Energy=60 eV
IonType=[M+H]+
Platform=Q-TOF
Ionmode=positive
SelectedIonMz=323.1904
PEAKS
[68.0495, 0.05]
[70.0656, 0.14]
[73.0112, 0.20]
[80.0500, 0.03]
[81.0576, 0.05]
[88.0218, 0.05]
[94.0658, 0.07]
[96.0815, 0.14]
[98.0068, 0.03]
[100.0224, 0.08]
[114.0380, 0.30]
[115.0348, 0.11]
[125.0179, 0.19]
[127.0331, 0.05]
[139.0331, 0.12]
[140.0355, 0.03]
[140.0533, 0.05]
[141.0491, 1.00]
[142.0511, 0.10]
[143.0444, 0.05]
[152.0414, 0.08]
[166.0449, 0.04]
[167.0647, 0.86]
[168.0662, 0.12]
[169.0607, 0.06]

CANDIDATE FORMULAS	C16H26N4OS (+1.2 ppm), C13H27FN4O2S (-2.3 ppm), C14H28FN2O3P (+3.0 ppm), C11H21F3N8 (-3.1 ppm), C17H27N2O2P (+6.5 ppm); 22 CHNOPSFCl formulas within 10 ppm
FORMULA	C16H26N4OS
SMILES	Cc1csc(N2CCN(C(C)C(=O)N3CCCCC3)CC2)n1
